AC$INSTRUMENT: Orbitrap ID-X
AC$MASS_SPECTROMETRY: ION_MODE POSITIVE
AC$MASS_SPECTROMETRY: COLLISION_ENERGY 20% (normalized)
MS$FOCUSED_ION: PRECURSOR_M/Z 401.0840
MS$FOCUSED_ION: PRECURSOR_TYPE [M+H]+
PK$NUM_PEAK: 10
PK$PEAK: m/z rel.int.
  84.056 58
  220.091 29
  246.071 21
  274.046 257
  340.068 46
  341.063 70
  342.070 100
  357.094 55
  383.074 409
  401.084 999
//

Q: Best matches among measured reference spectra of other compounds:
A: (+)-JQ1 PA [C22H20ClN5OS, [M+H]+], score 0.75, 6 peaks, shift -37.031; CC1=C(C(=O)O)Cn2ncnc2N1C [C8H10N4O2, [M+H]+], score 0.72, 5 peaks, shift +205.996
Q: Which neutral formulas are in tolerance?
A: C12H16F4N6OS2 (+1.0 ppm), C19H17ClN4O2S (+1.6 ppm), C10H18Cl2N8O5 (-2.5 ppm), C13H18F6O5S (-3.0 ppm); 120 CHNOPSFCl formulas within 5 ppm
Q: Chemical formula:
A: C19H17ClN4O2S
Q: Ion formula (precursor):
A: C19H18ClN4O2S+
Q: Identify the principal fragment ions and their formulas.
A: 383.074 C19H16ClN4OS+, 341.063 C17H14ClN4S+, 274.046 C15H13ClNS+
Q: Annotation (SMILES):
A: Cc1sc2c(c1C)C(c1ccc(Cl)cc1)=NC(CC(=O)O)c1nnc(C)n1-2
